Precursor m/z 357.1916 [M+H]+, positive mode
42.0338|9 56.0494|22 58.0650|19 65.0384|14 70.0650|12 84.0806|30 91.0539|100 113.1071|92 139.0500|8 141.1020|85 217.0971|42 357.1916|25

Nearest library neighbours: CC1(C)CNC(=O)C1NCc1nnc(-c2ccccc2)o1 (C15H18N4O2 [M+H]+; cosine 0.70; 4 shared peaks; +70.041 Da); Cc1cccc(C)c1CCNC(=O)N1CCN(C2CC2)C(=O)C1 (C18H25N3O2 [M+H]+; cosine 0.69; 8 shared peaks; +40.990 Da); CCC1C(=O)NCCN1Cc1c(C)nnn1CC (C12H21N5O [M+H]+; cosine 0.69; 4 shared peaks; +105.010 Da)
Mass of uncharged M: 356.1848
Identify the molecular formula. C19H24N4O3
Diagnostic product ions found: 91.0539 = benzyl/tropylium; 70.0650 = pyrrolinium (proline/pyrrolidine immonium)
Which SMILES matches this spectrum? O=C(NC1CCN(Cc2ccccc2)C1=O)N1CCN(C2CC2)C(=O)C1
Instrument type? Orbitrap ID-X, MSn scans merged into one pseudo-MS2
Which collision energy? stepped or merged NCE 15/20/40/60
